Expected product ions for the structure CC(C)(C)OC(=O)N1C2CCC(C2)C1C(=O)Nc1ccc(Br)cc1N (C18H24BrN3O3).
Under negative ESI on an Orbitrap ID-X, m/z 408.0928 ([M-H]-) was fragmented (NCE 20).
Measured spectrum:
strong (>30%): 290.0278 316.0069 334.0173
weak (<5%): 273.0011
